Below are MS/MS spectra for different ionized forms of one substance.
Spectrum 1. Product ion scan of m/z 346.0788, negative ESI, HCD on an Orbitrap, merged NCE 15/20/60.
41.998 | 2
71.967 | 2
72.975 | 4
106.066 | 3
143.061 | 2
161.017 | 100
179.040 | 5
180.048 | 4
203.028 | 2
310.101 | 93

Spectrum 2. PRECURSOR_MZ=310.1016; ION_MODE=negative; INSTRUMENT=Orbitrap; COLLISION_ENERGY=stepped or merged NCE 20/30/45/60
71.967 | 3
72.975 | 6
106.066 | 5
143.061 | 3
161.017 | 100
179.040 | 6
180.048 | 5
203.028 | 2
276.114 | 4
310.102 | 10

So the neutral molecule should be 311.1094 from 346.0788 as [M+Cl]-, 311.1089 from 310.1016 as [M-H]-.
1. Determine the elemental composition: C17H17N3OS
2. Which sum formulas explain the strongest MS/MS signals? from the [M-H]- precursor, 180.048 C9H10NOS-, 179.040 C9H9NOS-, 161.017 C8H5N2S-, 106.066 C7H8N-, 72.975 C2HOS-
3. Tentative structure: Cc1ccc(NC(=O)CSCc2nc3ccccc3[nH]2)cc1
4. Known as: 2-[(1H-benzimidazol-2-ylmethyl)sulfanyl]-N-(4-methylphenyl)acetamide
